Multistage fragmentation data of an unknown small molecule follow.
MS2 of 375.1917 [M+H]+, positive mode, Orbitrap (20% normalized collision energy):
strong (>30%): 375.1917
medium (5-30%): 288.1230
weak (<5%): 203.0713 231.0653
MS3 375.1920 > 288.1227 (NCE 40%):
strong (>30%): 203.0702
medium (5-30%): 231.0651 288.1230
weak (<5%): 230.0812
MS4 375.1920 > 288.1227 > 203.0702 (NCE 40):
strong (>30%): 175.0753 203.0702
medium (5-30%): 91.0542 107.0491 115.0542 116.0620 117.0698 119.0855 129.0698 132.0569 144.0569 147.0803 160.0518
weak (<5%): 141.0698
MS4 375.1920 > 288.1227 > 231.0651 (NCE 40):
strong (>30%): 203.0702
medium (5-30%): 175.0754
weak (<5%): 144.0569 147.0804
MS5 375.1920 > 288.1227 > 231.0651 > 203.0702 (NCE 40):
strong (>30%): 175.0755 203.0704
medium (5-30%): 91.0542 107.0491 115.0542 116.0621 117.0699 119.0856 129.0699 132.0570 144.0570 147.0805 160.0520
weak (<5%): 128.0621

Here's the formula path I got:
C20H27N2O5+ -(C4H9NO)-> C16H18NO4+ -(C4H7NO)-> C12H11O3+
C20H27N2O5+ -(C4H9NO)-> C16H18NO4+ -(C3H7N)-> C13H11O4+ -(CO)-> C12H11O3+
Question: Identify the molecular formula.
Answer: C20H26N2O5
Question: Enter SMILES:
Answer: Cc1c(CC(=O)NCCCN2CCOCC2)c(=O)oc2c(C)c(O)ccc12
Question: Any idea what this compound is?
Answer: 2-(7-hydroxy-4,8-dimethyl-2-oxo-2H-chromen-3-yl)-N-[3-(4-morpholinyl)propyl]acetamide
